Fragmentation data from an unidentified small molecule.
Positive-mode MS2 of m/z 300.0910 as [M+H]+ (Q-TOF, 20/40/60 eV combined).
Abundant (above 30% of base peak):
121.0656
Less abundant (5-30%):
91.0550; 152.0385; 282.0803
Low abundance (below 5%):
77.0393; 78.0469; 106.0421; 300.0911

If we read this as [M+H]+, the neutral should be 300.0910 - 1.0073 = 299.0837 Da.
Formula: C13H17NO5S, +3.3 ppm, RDBE 6 (one of 35 candidates at 10 ppm).
The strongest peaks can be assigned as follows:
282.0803 C13H16NO4S+, loss of water (H2O)
152.0385 C4H10NO3S+, loss of C9H8O2
121.0656 C8H9O+, loss of C5H9NO4S
91.0550 C7H7+, loss of C6H11NO5S; benzyl/tropylium
78.0469 C6H6+, loss of C7H12NO5S
77.0393 C6H5+, loss of C7H13NO5S; phenyl
Annotated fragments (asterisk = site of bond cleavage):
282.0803 *C1CS(=O)(=O)CC1NC(=O)Cc1cccc(OC)c1
152.0385 *NC1CS(=O)(=O)CC1O
121.0656 *Cc1cccc(OC)c1
91.0550 *Cc1cccc(*)c1
The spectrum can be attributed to N-[(3S,4S)-4-hydroxy-1,1-dioxo-1lambda6-thiolan-3-yl]-2-(3-methoxyphenyl)acetamide, C13H17NO5S, COc1cccc(CC(=O)NC2CS(=O)(=O)CC2O)c1.
Spatial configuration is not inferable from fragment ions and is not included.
